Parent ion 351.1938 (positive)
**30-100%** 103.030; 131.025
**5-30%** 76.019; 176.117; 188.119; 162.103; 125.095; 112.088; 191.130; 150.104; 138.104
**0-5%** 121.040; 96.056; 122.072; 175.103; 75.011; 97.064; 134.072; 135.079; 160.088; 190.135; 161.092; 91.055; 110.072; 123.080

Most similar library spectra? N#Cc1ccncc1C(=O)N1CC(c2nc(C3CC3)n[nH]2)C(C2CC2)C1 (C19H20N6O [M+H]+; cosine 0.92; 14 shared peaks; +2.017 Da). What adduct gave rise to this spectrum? [M+H]+. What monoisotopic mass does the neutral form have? 350.1855. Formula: C19H22N6O. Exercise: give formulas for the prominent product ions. 191.130 C10H15N4+; 188.119 C11H14N3+; 176.117 C10H14N3+; 162.103 C9H12N3+; 131.025 C7H3N2O+; 112.088 C5H10N3+; 103.030 C6H3N2+; 76.019 C5H2N+. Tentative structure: CC(C)c1n[nH]c(C2CN(C(=O)c3cnccc3C#N)CC2C2CC2)n1. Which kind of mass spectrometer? Bruker timsTOF Pro 2. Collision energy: 60 eV.
